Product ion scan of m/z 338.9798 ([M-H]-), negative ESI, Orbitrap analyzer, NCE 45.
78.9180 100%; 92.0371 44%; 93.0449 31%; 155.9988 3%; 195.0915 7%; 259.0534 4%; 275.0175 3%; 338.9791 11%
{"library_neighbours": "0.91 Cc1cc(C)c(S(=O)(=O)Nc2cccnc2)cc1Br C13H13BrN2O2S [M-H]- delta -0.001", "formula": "C13H13BrN2O2S", "fragments": "259.0534 C13H11N2O2S-; 155.9988 C5H4N2O2S-; 93.0449 C5H5N2-; 92.0371 C5H4N2-; 78.9180 Br-", "smiles": "c1(C)cc(S(=O)(=O)Nc2ccncc2)c(Br)cc1C"}
